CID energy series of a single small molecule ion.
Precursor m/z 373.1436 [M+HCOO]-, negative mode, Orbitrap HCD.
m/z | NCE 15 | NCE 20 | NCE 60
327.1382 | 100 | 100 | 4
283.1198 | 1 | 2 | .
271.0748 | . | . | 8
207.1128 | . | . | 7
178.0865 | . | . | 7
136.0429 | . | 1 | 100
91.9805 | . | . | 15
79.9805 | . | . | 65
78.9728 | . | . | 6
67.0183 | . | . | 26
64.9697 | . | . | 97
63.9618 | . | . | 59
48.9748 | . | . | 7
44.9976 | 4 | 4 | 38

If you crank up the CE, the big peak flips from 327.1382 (C15H23N2O4S-) to 136.0429 (C4H10NO2S-).
{"formula": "C15H24N2O4S", "smiles": "CCCCS(=O)(=O)NCC1CCN(C(=O)c2ccoc2)CC1"}
